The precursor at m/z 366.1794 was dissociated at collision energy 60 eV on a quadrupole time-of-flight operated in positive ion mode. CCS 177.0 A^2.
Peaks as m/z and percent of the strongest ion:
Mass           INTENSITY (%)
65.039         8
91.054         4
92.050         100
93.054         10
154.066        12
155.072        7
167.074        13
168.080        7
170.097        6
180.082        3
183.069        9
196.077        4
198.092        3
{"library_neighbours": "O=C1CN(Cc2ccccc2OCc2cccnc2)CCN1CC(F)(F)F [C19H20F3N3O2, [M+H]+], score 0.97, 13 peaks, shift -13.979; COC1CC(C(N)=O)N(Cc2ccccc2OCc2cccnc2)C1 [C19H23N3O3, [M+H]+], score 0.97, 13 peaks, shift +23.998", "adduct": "[M+H]+", "formula": "C19H22F3N3O", "fragments": "196.077 C13H10NO+; 183.069 C12H9NO+; 170.097 C12H12N+; 168.080 C12H10N+; 155.072 C11H9N+; 92.050 C6H6N+; 91.054 C7H7+; 65.039 C5H5+", "smiles": "C1(NCc2ccccc2OCc2cccnc2)CCN(CC(F)(F)F)C1", "name": "N-({2-[(pyridin-3-yl)methoxy]phenyl}methyl)-1-(2,2,2-trifluoroethyl)pyrrolidin-3-amine"}
